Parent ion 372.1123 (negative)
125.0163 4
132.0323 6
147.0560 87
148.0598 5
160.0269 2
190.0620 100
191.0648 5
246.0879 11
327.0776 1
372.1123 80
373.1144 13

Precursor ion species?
[M-H]-
Calc. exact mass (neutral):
373.1193
Elemental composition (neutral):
C19H20ClN3O3
Which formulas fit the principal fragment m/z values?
246.0879 C12H12N3O3-; 190.0620 C9H8N3O2-; 147.0560 C8H7N2O-
Which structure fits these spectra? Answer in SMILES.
COc1cccc2c(C(=O)NC(C)(CO)Cc3ccc(Cl)cc3)cnn12
MS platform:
Bruker timsTOF Pro 2
Energy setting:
20 eV
CCS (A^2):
190.9
